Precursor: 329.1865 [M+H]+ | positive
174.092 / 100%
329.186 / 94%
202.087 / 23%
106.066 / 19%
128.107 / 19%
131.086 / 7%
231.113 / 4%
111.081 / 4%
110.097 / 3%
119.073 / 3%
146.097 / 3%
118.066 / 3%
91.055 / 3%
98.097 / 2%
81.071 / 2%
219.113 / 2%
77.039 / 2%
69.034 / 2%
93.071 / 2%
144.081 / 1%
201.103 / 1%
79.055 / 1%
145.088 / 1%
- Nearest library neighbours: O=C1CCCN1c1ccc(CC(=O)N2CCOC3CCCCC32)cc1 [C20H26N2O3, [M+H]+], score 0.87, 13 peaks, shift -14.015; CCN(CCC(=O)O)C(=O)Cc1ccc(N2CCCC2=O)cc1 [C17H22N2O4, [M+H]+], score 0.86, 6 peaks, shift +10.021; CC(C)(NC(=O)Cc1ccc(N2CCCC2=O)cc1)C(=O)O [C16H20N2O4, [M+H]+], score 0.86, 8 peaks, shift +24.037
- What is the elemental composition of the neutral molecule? C19H24N2O3
- Substructures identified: amide, lactam, benzene ring
- SMILES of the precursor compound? C1N(C(=O)Cc2ccc(N3CCCC3=O)cc2)CC12CCOCC2
- Name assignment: 1-[4-(2-{7-oxa-2-azaspiro[3.5]nonan-2-yl}-2-oxoethyl)phenyl]pyrrolidin-2-one
- MS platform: Bruker timsTOF Pro 2
- Which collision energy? stepped 20/40/60 eV
- CCS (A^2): 189.8
